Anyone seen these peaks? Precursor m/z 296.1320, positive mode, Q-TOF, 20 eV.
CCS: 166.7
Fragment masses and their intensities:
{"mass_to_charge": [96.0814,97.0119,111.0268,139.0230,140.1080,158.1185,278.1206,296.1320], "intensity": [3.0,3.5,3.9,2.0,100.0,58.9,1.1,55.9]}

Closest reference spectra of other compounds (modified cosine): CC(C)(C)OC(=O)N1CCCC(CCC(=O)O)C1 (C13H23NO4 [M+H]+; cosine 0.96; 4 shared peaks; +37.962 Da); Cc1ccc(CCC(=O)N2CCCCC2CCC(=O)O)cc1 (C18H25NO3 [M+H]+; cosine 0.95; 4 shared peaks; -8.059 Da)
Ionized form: [M+H]+
Candidate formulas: C15H19ClFN3 (-1.5 ppm), C15H21NO3S (+1.7 ppm), C12H22FNO4S (-2.1 ppm), C11H21NO8 (-6.8 ppm), C8H18FN7O2S (+7.0 ppm); 21 CHNOPSFCl formulas within 10 ppm
Neutral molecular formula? C15H21NO3S
Main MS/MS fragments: 158.1185 C8H16NO2+, 140.1080 C8H14NO+, 111.0268 C6H7S+, 97.0119 C5H5S+
Functional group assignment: carboxylic acid; amide; piperidine; thiophene
Output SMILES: O=C(O)CCC1CCCN(C(=O)CCc2ccsc2)C1
Compound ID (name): 3-{1-[3-(thiophen-3-yl)propanoyl]piperidin-3-yl}propanoic acid
